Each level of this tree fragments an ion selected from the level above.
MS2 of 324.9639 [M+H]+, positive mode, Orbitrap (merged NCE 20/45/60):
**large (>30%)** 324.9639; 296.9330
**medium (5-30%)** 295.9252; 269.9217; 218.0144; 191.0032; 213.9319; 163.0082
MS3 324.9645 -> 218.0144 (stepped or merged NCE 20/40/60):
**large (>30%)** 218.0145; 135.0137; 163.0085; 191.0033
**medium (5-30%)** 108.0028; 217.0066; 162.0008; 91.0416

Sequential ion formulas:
C12H10BrN2O2S+ -(C2H4Br)-> C10H6N2O2S+
- Molecular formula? C12H9BrN2O2S
- Top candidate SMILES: CCOc1c(Br)ccc2c1sc1nc[nH]c(=O)c12
